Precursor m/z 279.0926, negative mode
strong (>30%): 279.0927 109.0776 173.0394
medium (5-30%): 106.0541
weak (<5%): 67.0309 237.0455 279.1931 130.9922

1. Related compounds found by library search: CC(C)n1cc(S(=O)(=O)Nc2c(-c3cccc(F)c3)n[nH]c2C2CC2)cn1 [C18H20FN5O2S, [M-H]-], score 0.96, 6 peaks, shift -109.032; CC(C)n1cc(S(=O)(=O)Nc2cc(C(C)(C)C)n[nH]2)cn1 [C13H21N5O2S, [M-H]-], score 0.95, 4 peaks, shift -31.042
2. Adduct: [M-H]-
3. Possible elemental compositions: C12H16N4O2S (+1.7 ppm), C9H14F2N4O4 (+5.6 ppm), C11H20O6S (+6.5 ppm); 28 CHNOPSFCl formulas within 10 ppm
4. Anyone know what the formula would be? C12H16N4O2S
5. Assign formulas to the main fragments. 173.0394 C6H9N2O2S-, 109.0776 C6H9N2-, 106.0541 C6H6N2-, 67.0309 C3H3N2-
6. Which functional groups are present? sulfonamide, pyridine, pyrazole
7. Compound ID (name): N-(4-methylpyridin-3-yl)-1-(propan-2-yl)-1H-pyrazole-4-sulfonamide
8. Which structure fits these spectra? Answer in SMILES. Cc1ccncc1NS(=O)(=O)c1cnn(C(C)C)c1
9. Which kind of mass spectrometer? Bruker timsTOF Pro 2
10. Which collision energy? 20/40/60 eV combined
11. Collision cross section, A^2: 165.1
